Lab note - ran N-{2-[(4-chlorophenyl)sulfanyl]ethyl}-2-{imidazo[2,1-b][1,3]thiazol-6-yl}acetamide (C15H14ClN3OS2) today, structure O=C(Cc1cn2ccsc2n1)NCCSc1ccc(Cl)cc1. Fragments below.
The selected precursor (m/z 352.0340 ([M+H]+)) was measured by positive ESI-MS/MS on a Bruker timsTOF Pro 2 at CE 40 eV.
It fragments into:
108.0032 3
111.0018 5
136.0348 10
137.0174 100
142.9723 54
164.0050 3
165.0125 20
171.0036 16
208.0546 4
